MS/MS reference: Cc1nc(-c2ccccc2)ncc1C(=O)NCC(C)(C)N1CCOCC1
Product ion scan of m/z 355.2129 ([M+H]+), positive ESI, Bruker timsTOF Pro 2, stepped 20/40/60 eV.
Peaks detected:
+++ [30-100%]: 197.072, 268.145, 355.214
++ [5-30%]: 142.066, 169.077
+ [0-5%]: 88.076, 104.050, 117.058
